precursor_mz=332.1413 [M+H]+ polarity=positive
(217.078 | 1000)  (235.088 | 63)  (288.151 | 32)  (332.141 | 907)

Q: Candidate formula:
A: C17H18FN3O3
Q: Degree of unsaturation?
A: 10
Q: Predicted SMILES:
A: Cc1cc(C)n(-c2ccc(C(=O)N(CC(=O)O)C3CC3)cc2F)n1
Q: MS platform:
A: Bruker timsTOF Pro 2
Q: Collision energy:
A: 20 eV
Q: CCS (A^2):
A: 180.4
